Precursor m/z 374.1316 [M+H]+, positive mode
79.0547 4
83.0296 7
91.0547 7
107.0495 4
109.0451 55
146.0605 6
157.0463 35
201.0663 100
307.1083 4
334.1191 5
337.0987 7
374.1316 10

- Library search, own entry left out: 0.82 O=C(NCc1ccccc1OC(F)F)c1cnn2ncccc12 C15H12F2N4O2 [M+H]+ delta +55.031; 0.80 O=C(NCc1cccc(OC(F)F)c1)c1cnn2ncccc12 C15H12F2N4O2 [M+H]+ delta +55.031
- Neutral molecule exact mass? 373.1238
- Proposed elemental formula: C19H17F2N3O3
- Class-specific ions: 91.0547 = benzyl/tropylium
- Structural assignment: Cc1ccc(-n2[nH]c(C(=O)NCc3ccccc3OC(F)F)cc2=O)cc1
- Instrument: Bruker timsTOF Pro 2
- Energy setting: 20/40/60 eV combined
- CCS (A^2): 190.6
